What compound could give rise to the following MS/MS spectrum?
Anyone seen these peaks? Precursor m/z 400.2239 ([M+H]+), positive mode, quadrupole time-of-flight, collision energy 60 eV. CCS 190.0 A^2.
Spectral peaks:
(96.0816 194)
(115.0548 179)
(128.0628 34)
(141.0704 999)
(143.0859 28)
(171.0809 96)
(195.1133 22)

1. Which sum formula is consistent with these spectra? C22H29N3O4
2. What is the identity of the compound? 3-[(dimethylcarbamoyl)methyl]-3-hydroxy-N-[(2-methoxynaphthalen-1-yl)methyl]piperidine-1-carboxamide
3. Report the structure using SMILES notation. COc1ccc2ccccc2c1CNC(=O)N1CCCC(O)(CC(=O)N(C)C)C1
